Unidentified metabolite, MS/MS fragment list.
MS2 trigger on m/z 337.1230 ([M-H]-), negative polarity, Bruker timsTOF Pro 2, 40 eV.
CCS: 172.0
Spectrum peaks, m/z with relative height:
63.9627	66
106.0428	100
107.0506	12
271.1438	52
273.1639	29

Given [M-H]-, one obtains M = 337.1230 + 1.0073 = 338.1303 Da.
formula_candidates=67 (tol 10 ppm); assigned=C16H22N2O4S; error=+0.7 ppm; rdbe=7
So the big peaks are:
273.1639 C16H21N2O2-, loss of sulfur dioxide (O2S)
271.1438 C16H19N2O2-, loss of H2O2S
107.0506 C7H7O-, loss of C9H14N2O3S
106.0428 C7H6O-, loss of C9H15N2O3S
63.9627 O2S-, loss of C16H21N2O2
Parts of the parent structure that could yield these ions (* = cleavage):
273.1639 *CCC(C*)C(=O)N1CCN(Cc2cccc(O)c2)CC1
271.1438 *CCC(C*)C(=O)N1CCN(Cc2cccc(O)c2)CC1
107.0506 *Cc1cccc(O)c1
106.0428 *Cc1cccc(O)c1
So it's O=C(C1CCS(=O)(=O)C1)N1CCN(Cc2cccc(O)c2)CC1, which fits C16H22N2O4S.
